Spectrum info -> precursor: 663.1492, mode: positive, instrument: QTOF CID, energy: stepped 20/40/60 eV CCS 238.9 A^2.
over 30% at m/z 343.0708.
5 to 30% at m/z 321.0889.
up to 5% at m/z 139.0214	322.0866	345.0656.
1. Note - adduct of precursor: [2M+Na]+
2. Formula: C13H15F3N2O2S
3. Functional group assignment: amide, lactam, thiophene, trifluoromethyl
4. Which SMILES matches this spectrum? CCc1ccsc1C(=O)NC1CCN(CC(F)(F)F)C1=O
